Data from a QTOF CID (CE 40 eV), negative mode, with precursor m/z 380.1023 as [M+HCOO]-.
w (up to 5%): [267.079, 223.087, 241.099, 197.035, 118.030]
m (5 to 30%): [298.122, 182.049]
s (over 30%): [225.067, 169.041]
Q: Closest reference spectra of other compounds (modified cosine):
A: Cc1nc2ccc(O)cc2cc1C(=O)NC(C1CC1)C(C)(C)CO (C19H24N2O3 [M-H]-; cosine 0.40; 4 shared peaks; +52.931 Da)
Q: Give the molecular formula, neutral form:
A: C16H18ClN3O3
Q: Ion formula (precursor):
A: C17H19ClN3O5-
Q: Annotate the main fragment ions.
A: 298.122 C16H16N3O3-; 225.067 C13H9N2O2-; 169.041 C10H5N2O-
Q: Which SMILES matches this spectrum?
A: C1(O)(CC(=O)NC)CCCN(C(=O)c2cc(C#N)ccc2Cl)C1
Q: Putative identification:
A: 2-[1-(2-chloro-5-cyanobenzoyl)-3-hydroxypiperidin-3-yl]-N-methylacetamide
